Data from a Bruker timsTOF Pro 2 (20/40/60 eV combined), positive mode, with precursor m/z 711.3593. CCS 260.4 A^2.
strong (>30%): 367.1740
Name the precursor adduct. [2M+Na]+. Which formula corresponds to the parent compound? C18H24N4O3. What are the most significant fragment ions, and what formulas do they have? 367.1740 C18H24N4NaO3+.
